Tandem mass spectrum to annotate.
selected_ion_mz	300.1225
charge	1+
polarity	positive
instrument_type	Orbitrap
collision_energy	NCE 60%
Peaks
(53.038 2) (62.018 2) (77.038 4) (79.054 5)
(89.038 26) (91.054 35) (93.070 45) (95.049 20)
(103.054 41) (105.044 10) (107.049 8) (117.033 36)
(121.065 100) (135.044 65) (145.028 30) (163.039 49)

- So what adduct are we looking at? [M+H]+
- What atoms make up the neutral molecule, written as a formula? C17H17NO4
- Deduced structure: O=C(C=Cc1ccc(O)c(O)c1)NCCc1ccc(O)cc1
- Identity: n-trans-caffeoyltyramine
- Found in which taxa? Lycium chinense, Limoniastrum guyonianum, Ceratostigma willmottianum and 3 more
